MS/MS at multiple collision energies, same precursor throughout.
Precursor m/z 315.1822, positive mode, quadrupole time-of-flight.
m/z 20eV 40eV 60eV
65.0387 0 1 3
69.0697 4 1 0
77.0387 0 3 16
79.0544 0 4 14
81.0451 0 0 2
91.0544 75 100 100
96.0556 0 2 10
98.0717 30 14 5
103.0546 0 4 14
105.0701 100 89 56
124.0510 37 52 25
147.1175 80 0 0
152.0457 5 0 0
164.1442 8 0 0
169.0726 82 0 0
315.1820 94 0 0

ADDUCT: [M+H]+
FRAGMENTS: 169.0726 C6H9N4O2+; 147.1175 C11H15+; 124.0510 C5H6N3O+; 105.0701 C8H9+; 103.0546 C8H7+; 98.0717 C4H8N3+; 79.0544 C6H7+; 77.0387 C6H5+
FORMULA: C17H22N4O2
SMILES: CC(NC(=O)C(=O)Nc1ccn(C)n1)C(C)(C)c1ccccc1
